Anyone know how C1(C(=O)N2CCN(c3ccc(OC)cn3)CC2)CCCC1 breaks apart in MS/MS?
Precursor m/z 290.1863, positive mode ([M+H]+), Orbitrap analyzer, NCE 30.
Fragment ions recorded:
69.0696 40
86.0962 3
97.0645 4
102.0911 3
128.1066 2
151.0863 23
158.1172 9
192.1131 5
194.1285 100
290.1871 4
